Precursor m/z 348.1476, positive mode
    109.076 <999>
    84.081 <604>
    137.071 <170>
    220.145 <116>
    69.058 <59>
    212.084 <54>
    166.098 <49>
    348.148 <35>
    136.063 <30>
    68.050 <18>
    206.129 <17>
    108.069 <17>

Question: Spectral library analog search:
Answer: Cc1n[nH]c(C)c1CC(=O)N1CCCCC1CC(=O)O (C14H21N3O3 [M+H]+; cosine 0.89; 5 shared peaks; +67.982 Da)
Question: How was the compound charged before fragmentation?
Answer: [M+H]+
Question: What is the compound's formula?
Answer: C18H22ClN3O2
Question: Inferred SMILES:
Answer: Cc1n[nH]c(C)c1CC(=O)N1CCCC(Oc2ccccc2Cl)C1
Question: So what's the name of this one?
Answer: 1-[3-(2-chlorophenoxy)piperidin-1-yl]-2-(3,5-dimethyl-1H-pyrazol-4-yl)ethan-1-one
Question: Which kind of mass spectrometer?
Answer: Bruker timsTOF Pro 2
Question: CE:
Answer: 40 eV
Question: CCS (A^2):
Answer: 182.9
